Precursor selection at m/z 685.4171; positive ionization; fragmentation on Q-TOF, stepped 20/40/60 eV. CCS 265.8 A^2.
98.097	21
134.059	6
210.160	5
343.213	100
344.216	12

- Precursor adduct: [2M+H]+
- Exact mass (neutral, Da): 342.2056
- Elemental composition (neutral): C19H26N4O2
- Parent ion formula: C38H53N8O4+
- Calc. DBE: 9
- Substructures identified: amide, pyridine
- Annotated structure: Cc1ccc(CC(=O)N2CCCCCC2c2noc(C(C)C)n2)cn1
